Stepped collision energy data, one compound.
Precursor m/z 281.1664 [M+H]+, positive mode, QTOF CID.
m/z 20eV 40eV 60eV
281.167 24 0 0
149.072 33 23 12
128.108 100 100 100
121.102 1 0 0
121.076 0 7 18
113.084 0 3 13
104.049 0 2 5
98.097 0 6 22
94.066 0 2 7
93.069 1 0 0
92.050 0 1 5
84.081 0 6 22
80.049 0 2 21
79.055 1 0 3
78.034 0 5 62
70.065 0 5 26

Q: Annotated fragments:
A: 128.108 C7H14NO+, 121.076 C7H9N2+, 113.084 C6H11NO+, 98.097 C6H12N+, 84.081 C5H10N+, 80.049 C5H6N+, 78.034 C5H4N+, 70.065 C4H8N+
Q: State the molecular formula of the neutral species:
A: C15H21FN2O2
Q: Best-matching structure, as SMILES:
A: Cc1ccc(NC(=O)C(C)N2CCOC(C)C2)cc1F
